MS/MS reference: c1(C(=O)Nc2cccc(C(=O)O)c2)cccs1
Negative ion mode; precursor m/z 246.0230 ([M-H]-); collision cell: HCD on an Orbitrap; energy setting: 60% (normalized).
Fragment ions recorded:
over 30%: m/z 82.9956,41.9981
5 to 30%: m/z 92.0500,56.9799
up to 5%: m/z 118.0293,126.0014
